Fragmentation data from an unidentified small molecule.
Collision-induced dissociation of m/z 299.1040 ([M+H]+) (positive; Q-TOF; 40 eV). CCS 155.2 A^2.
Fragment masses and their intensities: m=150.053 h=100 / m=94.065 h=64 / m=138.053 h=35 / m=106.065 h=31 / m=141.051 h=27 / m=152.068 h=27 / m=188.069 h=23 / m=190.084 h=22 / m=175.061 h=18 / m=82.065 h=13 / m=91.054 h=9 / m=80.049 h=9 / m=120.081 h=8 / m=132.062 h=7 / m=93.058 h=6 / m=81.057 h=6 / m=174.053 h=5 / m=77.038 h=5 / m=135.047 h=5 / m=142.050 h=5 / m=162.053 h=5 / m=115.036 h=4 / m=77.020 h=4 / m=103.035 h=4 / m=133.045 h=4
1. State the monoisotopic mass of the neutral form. 298.0963
2. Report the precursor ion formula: C11H18F3N2O2S+
3. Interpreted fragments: 150.053 C6H7F3N+, 141.051 C8H7F2+, 138.053 C5H7F3N+, 106.065 C7H8N+, 94.065 C6H8N+
4. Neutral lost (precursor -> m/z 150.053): C5H11NO2S
5. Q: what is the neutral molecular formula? C11H17F3N2O2S
6. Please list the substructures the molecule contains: tertiary amine, sulfonamide, pyrrolidine, trifluoromethyl, alkyne
7. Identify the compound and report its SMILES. C#CCCN1CC(C(F)(F)F)C(S(=O)(=O)N(C)C)C1
